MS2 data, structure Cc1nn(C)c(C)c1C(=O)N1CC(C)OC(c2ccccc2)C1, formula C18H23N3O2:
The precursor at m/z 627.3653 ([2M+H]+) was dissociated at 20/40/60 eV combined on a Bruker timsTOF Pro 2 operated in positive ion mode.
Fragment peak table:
Masse 121.0677 Int. 9; Masse 137.0713 Int. 16 C7H9N2O+; Masse 172.1067 Int. 3; Masse 172.1145 Int. 3; Masse 186.0911 Int. 3 C12H12NO+; Masse 314.1870 Int. 100 C18H24N3O2+
